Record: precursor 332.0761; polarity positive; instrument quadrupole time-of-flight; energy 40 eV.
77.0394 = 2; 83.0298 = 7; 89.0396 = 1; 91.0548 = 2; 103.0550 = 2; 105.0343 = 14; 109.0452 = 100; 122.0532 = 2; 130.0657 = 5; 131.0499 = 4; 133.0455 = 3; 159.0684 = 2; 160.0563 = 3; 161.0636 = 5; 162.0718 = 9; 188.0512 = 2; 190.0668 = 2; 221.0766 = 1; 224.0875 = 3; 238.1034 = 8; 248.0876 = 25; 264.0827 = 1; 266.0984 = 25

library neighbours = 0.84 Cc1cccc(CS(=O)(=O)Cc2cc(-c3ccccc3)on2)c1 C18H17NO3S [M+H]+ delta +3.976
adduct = [M+H]+
formula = C17H14FNO3S
diagnostic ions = 109.0452 = fluorobenzyl
smiles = O=S(=O)(Cc1cccc(F)c1)Cc1cc(-c2ccccc2)on1
